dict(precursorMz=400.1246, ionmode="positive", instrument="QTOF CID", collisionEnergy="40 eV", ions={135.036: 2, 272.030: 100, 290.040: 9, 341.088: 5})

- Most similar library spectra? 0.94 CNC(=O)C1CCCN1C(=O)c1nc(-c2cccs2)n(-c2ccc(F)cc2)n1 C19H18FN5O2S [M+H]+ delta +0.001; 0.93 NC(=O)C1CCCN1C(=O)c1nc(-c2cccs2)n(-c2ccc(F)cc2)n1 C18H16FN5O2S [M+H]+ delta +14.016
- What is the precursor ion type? [M+H]+
- Neutral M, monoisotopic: 399.1165
- Candidate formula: C19H18FN5O2S
- Assign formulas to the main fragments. 341.088 C17H14FN4OS+, 272.030 C13H7FN3OS+
- Neutral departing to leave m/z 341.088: C2H5NO
- Give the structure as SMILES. CNC(=O)C1CCCN1C(=O)c1nc(-c2cccs2)n(-c2cccc(F)c2)n1
